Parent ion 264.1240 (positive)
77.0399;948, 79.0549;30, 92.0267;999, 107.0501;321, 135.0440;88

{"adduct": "[M+H]+", "formula": "C14H17NO4", "fragments": "107.0501 C7H7O+; 92.0267 C6H4O+; 77.0399 C6H5+", "diagnostic_ions": "135.0440 = methylenedioxybenzyl or methoxybenzoyl; 77.0399 = phenyl", "smiles": "COc1cccc(C(=O)N2CCC(C)(C(=O)O)C2)c1", "instrument": "Bruker timsTOF Pro 2", "collision_energy": "60 eV", "ccs": "231.8"}
